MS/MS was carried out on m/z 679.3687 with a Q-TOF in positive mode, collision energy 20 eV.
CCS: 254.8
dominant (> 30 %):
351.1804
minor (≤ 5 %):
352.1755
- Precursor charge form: [2M+Na]+
- Determine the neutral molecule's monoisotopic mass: 328.1899
- Which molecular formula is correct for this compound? C18H24N4O2
